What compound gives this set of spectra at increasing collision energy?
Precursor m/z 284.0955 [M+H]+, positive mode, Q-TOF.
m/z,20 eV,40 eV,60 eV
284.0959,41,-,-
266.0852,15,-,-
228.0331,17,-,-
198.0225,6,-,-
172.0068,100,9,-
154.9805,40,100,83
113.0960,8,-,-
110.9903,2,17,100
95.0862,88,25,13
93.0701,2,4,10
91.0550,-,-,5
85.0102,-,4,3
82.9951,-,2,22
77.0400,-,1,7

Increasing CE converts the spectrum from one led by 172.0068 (C6H6NO3S+) to one led by 110.9903 (C5H3OS+).
FORMULA: C13H17NO4S
SMILES: O=C(O)c1ccc(C(=O)NC2CCOC(CC)C2)s1
